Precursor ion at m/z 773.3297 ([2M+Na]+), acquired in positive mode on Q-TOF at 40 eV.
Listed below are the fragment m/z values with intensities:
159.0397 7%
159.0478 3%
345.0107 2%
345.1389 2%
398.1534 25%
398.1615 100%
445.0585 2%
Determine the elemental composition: C21H21N5O2.
